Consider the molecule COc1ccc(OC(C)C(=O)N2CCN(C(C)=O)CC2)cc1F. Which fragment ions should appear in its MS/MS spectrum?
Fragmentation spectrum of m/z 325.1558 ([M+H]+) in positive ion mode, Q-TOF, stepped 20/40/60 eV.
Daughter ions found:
(68.0506, 18.0)
(87.0922, 41.9)
(128.0949, 17.8)
(129.1030, 89.0)
(141.0725, 14.2)
(141.1032, 30.4)
(155.1187, 17.7)
(169.0670, 84.2)
(183.1137, 26.3)
(184.1214, 64.0)
(283.1457, 57.1)
(325.1561, 100.0)
CCS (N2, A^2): 176.0
